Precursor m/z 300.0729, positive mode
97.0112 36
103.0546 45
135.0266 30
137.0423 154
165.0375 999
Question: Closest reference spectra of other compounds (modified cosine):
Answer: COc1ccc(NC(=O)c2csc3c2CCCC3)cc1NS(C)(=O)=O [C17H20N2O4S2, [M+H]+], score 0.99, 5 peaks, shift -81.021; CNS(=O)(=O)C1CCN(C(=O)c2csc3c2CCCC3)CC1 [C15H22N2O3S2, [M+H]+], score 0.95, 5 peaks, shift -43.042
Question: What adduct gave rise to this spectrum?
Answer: [M+H]+
Question: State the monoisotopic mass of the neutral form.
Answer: 299.0650
Question: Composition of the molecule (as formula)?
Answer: C13H17NO3S2
Question: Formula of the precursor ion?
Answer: C13H18NO3S2+
Question: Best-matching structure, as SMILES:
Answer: O=C(NC1CCS(=O)(=O)C1)c1csc2c1CCCC2
Question: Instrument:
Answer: Bruker timsTOF Pro 2
Question: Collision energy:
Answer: 40 eV
Question: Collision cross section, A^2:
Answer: 168.9
